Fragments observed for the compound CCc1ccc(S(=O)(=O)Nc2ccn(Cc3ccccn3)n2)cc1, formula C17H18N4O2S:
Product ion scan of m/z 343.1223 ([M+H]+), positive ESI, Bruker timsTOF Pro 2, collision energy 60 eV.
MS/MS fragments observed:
HIGH: 92.050 [C6H6N+], 93.058 [C6H7N+] | MID: 65.039, 96.056 [C4H6N3+], 131.060 | LOW: 78.034 [C5H4N+], 79.042 [C5H5N+], 156.055 [C9H6N3+], 173.082 [C9H9N4+]
